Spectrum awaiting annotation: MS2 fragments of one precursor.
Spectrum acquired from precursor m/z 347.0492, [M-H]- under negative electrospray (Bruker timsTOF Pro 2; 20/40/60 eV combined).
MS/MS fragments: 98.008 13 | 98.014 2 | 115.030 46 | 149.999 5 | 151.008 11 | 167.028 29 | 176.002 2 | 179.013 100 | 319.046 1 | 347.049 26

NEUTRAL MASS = 348.0560
PRECURSOR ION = C14H12ClN6OS-
FRAGMENTS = 179.013 C7H4ClN4-; 167.028 C9H8ClO-; 98.008 C4H4NS-
FORMULA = C14H13ClN6OS
RDBE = 11
GROUPS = amide, benzene ring, thiazole, aryl chloride
SMILES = Cc1cnc(C(C)NC(=O)c2ccc(-n3cnnn3)cc2Cl)s1
